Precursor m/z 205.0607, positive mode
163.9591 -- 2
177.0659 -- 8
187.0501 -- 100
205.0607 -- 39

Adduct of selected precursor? [M+H]+
Candidate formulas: C10H8N2O3 (-0.3 ppm), C7H12ClF3O (+2.7 ppm), C6H12F3O2P (+3.5 ppm), C5H9ClN6O (+3.9 ppm); 6 CHNOPSFCl formulas within 5 ppm
What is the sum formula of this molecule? C10H8N2O3
Fragment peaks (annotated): 187.0501 C10H7N2O2+; 177.0659 C9H9N2O2+
Mass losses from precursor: H2O (water) to 187.0501, CO (carbon monoxide) to 177.0659
Structure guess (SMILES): C(=O)(O)c1cccc(-n2cc[nH]c2=O)c1
MS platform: Orbitrap ID-X
CE: NCE 20
